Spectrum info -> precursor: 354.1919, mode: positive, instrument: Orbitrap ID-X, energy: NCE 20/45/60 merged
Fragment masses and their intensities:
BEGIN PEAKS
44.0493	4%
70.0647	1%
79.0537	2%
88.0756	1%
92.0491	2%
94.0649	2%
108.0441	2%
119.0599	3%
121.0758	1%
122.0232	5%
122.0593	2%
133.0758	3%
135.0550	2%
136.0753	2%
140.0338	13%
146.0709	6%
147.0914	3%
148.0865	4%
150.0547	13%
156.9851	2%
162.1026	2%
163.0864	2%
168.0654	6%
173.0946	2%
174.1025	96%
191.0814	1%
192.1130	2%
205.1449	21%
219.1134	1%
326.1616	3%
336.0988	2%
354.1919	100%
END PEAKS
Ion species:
[M+H]+
Predicted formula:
C19H23N5O2
Structure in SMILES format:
c12nnc(N3CC(N(C)C(=O)c4cccnc4OCC)C3)cc1CCC2
